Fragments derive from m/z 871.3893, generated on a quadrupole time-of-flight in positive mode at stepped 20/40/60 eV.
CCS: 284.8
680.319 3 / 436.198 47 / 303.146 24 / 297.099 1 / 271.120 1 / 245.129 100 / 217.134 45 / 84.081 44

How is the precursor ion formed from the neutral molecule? [2M+H]+
What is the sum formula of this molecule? C23H25N5O4
Annotated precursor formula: C46H51N10O8+
Formula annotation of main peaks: 436.198 C23H26N5O4+, 303.146 C15H19N4O3+, 245.129 C14H17N2O2+, 217.134 C13H17N2O+, 84.081 C5H10N+
Report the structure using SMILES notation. c1ccccc1CNC(=O)NC1(C(=O)Nc2ccc3[nH]nc(C(=O)OC)c3c2)CCCC1
Putative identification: methyl 5-{1-[(benzylcarbamoyl)amino]cyclopentaneamido}-1H-indazole-3-carboxylate
